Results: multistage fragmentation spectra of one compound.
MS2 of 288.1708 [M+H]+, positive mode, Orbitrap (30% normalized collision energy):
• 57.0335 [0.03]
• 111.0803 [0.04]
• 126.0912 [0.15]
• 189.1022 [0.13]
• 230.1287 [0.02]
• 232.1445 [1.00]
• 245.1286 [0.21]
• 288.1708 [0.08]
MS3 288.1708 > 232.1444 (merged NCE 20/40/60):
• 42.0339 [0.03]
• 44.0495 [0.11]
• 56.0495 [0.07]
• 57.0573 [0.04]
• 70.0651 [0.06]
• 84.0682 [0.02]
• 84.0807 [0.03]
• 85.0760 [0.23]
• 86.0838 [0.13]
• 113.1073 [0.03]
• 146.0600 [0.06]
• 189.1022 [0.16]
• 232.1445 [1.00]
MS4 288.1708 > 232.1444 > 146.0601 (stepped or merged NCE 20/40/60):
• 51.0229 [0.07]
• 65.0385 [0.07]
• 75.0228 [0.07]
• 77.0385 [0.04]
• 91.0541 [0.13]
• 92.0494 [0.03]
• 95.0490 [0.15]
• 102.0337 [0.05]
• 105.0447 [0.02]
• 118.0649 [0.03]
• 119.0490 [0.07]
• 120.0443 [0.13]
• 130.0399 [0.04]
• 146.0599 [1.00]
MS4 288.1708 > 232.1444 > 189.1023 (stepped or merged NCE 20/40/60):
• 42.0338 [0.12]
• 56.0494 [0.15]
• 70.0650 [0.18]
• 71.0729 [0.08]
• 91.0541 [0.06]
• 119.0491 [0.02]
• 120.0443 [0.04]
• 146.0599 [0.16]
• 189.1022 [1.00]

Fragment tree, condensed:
C16H22N3O2+ -(C3H4O)-> C13H18N3O+ -(C4H10N2)-> C9H8NO+
C16H22N3O2+ -(C3H4O)-> C13H18N3O+ -(C2H5N)-> C11H13N2O+
formula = C16H21N3O2
smiles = CCC(=O)N1CCN(CCOc2ccccc2C#N)CC1
